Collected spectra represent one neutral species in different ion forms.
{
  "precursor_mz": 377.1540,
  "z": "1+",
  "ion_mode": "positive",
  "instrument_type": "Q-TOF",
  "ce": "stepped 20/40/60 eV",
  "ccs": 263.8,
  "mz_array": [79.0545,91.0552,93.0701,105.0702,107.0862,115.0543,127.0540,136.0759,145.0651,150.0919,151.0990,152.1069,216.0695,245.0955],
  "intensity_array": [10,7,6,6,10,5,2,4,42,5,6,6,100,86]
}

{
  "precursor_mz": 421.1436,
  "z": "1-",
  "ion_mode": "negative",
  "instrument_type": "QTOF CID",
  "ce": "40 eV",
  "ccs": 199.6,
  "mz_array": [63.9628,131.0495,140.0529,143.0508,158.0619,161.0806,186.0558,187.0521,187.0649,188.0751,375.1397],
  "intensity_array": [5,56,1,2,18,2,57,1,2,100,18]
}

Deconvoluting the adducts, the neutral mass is 376.1467 from 377.1540 as [M+H]+; 376.1454 from 421.1436 as [M+HCOO]-.
Question: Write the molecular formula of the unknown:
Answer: C19H24N2O4S
Question: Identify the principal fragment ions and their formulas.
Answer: from the [M+HCOO]- precursor, 375.1397 C19H23N2O4S-; 188.0751 C8H14NO2S-; 186.0558 C11H8NO2-; 158.0619 C10H8NO-; 131.0495 C9H7O-
Question: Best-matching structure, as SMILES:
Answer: Cc1c(CNC(=O)N2CCCC3(CCS(=O)(=O)C3)C2)oc2ccccc12
